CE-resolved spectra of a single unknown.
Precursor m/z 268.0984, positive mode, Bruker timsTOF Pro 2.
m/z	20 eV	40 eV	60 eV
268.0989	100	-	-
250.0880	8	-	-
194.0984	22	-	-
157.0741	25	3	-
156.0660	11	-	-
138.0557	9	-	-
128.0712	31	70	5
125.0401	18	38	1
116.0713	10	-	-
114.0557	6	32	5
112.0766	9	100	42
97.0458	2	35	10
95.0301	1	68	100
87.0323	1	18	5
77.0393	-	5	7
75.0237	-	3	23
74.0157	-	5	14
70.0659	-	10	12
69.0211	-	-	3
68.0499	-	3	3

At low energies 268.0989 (C13H15FNO4+) dominates the spectrum; 95.0301 (C6H4F+) does so at high energies.
- Adduct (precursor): [M+H]+
- Formula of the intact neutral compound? C13H14FNO4
- Putative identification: 1-[2-(3-fluorophenoxy)acetyl]pyrrolidine-3-carboxylic acid
- Annotation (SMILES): O=C(O)C1CCN(C(=O)COc2cccc(F)c2)C1
